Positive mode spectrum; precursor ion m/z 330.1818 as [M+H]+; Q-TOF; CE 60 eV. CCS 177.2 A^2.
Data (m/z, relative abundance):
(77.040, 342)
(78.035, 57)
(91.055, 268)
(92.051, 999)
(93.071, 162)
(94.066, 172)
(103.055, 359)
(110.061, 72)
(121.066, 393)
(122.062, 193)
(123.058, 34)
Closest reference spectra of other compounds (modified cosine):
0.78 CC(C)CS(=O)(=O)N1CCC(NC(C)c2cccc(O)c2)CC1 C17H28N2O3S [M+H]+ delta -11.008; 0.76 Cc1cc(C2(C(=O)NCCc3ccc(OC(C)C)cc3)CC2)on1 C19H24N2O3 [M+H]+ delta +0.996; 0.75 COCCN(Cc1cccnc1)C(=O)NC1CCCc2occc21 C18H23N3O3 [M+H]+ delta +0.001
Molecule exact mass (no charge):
329.1739
Formulas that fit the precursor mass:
C10H25ClFN7O2 (+0.9 ppm), C18H23N3O3 (+1.8 ppm), C17H28ClNO3 (-3.8 ppm); 36 CHNOPSFCl formulas within 10 ppm
Formula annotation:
C18H23N3O3
Which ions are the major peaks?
122.062 C7H8NO+, 121.066 C8H9O+, 103.055 C8H7+, 94.066 C6H8N+, 93.071 C7H9+, 92.051 C6H6N+, 91.055 C7H7+, 77.040 C6H5+
Functional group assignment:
methoxy, urea, benzene ring, pyridine
Putative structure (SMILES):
CCOc1cccc(C(C)NC(=O)NCc2cccnc2OC)c1
